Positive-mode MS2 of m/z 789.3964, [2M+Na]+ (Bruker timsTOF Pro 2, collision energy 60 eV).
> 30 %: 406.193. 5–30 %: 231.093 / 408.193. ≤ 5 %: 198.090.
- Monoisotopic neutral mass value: 383.2031
- Which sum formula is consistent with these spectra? C22H29N3OS
- What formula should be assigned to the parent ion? C44H58N6NaO2S2+
- Identify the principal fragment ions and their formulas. 406.193 C22H29N3NaOS+; 231.093 C11H16N2NaS+; 198.090 C11H13NNaO+
- Output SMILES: CC(NC(=O)N1CCC(c2nc3c(s2)CCC3)CC1)c1ccc(C)c(C)c1
